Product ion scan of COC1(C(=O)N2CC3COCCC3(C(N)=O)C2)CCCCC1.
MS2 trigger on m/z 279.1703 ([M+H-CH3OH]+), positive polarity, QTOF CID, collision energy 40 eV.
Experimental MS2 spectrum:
[77.0392,37] "C6H5+"
[79.0547,333] "C6H7+"
[81.0702,1000] "C6H9+"
[97.0651,25] "C6H9O+"
[109.0653,692] "C7H9O+"
[126.0916,94] "C7H12NO+"
[154.0867,27] "C8H12NO2+"
[171.1129,21] "C8H15N2O2+"
CCS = 164.8
